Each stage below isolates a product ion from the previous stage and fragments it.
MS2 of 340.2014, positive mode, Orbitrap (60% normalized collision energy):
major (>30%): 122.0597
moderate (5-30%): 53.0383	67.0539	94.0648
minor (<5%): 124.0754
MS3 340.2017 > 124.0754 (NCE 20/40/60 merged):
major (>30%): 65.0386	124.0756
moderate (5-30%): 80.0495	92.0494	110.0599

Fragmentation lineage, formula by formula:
C20H26N3O2+ -(C13H16N2O)-> C7H10NO+
adduct: [M+H]+
formula: C20H25N3O2
smiles: N1(Cc2ccc(OC)nc2)CCN(C(=O)CCc2ccccc2)CC1
name: 1-{4-[(6-METHOXYPYRIDIN-3-YL)METHYL]PIPERAZIN-1-YL}-3-PHENYLPROPAN-1-ONE
